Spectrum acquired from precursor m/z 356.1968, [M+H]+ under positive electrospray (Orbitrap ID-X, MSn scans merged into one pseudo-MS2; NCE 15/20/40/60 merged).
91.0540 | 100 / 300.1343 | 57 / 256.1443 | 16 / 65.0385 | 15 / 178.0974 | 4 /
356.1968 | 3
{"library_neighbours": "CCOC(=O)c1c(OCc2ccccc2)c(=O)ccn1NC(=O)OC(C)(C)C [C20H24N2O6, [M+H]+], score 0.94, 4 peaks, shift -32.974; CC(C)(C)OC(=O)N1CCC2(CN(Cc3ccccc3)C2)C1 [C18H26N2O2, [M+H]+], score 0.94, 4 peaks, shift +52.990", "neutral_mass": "355.1896", "candidate_formulas": "C20H25N3O3 (-0.2 ppm), C18H27F2N3S (+0.4 ppm), C11H27FN7O3P (-0.5 ppm), C12H27ClFN7O2 (-1.0 ppm), C17H32ClF2NS (-4.7 ppm); 21 CHNOPSFCl formulas within 5 ppm", "formula": "C20H25N3O3", "neutral_losses": "C4H8 (butene) to 300.1343", "diagnostic_ions": "91.0540 = benzyl/tropylium", "smiles": "CC(C)(C)n1nc(C2CCC(=O)C2)cc1NC(=O)OCc1ccccc1"}
